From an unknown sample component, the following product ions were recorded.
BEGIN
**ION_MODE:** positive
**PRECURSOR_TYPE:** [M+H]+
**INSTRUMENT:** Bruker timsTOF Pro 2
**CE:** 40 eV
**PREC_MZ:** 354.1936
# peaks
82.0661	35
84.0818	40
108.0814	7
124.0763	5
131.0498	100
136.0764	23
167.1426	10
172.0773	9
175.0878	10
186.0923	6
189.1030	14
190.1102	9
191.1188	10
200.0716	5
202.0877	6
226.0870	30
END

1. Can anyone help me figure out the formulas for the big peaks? 190.1102 C9H12N5+, 172.0773 C11H10NO+, 131.0498 C9H7O+, 84.0818 C5H10N+, 82.0661 C5H8N+
2. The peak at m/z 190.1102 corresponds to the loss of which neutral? C10H12O2
3. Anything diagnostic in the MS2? 84.0818 = tetrahydropyridinium (piperidine type)
4. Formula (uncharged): C19H23N5O2
5. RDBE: 11
6. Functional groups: amide; secondary amine; benzene ring; piperidine; furan
7. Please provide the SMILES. Cc1c(C(=O)N(C)Cc2cc3ccccc3o2)nnn1C1CCNCC1
